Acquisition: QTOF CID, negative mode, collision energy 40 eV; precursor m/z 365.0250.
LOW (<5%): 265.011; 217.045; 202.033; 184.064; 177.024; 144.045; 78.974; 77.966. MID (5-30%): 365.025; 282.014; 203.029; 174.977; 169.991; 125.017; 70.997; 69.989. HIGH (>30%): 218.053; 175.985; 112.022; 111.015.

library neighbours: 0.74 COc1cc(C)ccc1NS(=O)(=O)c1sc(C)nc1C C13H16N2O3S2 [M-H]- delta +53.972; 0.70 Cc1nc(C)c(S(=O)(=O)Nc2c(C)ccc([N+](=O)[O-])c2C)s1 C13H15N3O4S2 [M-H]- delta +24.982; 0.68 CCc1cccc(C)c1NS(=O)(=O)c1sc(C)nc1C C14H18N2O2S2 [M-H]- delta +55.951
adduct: [M-H]-
formula: C13H13F3N2O3S2
rdbe: 7
smiles: Cc1nc(C)c(S(=O)(=O)Nc2ccccc2OCC(F)(F)F)s1
